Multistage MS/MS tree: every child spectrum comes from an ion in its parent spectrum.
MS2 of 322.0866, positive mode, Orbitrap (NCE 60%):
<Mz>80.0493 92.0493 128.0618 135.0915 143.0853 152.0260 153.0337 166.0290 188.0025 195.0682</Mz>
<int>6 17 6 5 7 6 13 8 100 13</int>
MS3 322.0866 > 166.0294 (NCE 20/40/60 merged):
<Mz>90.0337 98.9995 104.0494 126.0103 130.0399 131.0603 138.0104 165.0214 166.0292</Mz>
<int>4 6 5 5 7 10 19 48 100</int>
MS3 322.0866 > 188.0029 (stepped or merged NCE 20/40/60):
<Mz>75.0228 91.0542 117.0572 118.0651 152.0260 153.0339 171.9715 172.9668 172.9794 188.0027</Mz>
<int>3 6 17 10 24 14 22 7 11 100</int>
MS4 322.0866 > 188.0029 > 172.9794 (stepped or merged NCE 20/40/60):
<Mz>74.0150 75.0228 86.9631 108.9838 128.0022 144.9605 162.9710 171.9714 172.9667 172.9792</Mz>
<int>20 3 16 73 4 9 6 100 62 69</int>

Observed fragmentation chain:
C16H18Cl2N3+ -(C8H11ClN)-> C8H7ClN2+
C16H18Cl2N3+ -(C8H10N2)-> C8H8Cl2N+ -(CH3)-> C7H5Cl2N+
Adduct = [M+H]+
Formula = C16H17Cl2N3
Smiles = Clc1cccc(N2CCN(Cc3ccncc3)CC2)c1Cl
